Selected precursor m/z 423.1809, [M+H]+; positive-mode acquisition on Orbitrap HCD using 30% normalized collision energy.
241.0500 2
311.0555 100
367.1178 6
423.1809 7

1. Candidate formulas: C18H32ClN2O5P (-0.3 ppm), C25H26O6 (+1.6 ppm), C18H24ClFN8O (-2.2 ppm); 85 CHNOPSFCl formulas within 5 ppm
2. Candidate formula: C25H26O6
3. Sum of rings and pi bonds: 13
4. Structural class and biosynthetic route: Shikimates and Phenylpropanoids; Flavonoids
5. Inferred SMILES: CC(C)=CCc1c(-c2ccc(O)cc2O)oc2c(CC=C(C)C)c(O)cc(O)c2c1=O
6. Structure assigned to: Mulberrin
7. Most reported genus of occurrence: Morus
